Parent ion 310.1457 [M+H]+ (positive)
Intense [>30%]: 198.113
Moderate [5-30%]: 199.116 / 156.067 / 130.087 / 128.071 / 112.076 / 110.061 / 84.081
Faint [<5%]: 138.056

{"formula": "C16H20FNO4", "fragments": "130.087 C6H12NO2+; 112.076 C6H10NO+; 84.081 C5H10N+", "smiles": "O=C(O)C1CCN(C(=O)CCCOc2ccc(F)cc2)CC1", "instrument": "Bruker timsTOF Pro 2", "collision_energy": "40 eV", "ccs": "175.4"}
